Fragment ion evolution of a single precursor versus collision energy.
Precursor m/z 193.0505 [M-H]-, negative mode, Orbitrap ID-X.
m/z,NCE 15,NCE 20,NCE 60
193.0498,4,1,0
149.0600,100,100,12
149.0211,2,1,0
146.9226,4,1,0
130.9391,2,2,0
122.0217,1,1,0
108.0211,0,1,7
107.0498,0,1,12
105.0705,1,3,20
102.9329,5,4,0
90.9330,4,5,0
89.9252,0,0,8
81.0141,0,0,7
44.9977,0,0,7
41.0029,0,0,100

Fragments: 107.0498 C7H7O-, 105.0705 C8H9-, 41.0029 C2HO-
Formula: C10H10O4
Smiles: O=C(O)C1COc2cc(O)ccc2C1
